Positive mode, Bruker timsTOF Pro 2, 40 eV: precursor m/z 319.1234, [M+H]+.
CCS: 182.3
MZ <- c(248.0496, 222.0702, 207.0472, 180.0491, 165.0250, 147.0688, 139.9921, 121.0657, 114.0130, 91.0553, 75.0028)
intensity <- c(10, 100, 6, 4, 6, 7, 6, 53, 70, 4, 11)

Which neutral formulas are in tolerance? C15H18N4O2S (+3.4 ppm), C9H20F2N4O4S (-3.8 ppm), C14H22O6S (+7.6 ppm), C19H20ClFO (-8.0 ppm), C12H19F5N2S (-8.8 ppm); 57 CHNOPSFCl formulas within 10 ppm. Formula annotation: C15H18N4O2S. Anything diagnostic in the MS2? 91.0553 = benzyl/tropylium. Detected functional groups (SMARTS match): methoxy, urea, benzene ring. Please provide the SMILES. C1CC1CNC(=O)Nc1nnc(Cc2cccc(OC)c2)s1.
